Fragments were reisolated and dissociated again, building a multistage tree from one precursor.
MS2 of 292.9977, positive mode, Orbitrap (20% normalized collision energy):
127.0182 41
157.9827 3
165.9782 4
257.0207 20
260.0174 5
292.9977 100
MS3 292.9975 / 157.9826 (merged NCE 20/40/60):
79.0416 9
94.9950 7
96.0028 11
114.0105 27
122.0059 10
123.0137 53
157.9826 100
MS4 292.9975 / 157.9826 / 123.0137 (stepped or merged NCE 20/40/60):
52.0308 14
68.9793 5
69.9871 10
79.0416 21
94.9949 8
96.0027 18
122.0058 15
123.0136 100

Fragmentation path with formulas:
C13H10ClN2S2+, minus C7H5NS gives C6H5ClNS+, minus Cl gives C6H5NS+
Adduct: [M+H]+
Formula: C13H9ClN2S2
Name: 4-(benzo[d]thiazol-2-ylthio)-3-chloroaniline
Smiles: Nc1ccc(Sc2nc3ccccc3s2)c(Cl)c1
